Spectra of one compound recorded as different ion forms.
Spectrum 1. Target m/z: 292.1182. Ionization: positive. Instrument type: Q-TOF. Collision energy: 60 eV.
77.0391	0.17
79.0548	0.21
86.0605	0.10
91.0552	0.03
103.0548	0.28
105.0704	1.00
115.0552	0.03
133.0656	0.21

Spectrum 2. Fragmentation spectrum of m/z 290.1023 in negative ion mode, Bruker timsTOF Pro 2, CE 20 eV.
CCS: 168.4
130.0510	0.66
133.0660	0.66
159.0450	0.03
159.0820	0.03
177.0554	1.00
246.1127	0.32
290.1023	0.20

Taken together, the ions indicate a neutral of 291.1109 from 292.1182 as [M+H]+; 291.1096 from 290.1023 as [M-H]-.
Q: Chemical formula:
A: C15H17NO5
Q: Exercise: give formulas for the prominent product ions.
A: from the [M-H]- precursor, 246.1127 C14H16NO3-, 177.0554 C10H9O3-, 133.0660 C9H9O-, 130.0510 C5H8NO3-
Q: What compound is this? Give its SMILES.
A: O=C(O)C1COCCN1C(=O)C1CCOc2ccccc21
Q: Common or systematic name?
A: 4-(3,4-dihydro-2H-1-benzopyran-4-carbonyl)morpholine-3-carboxylic acid
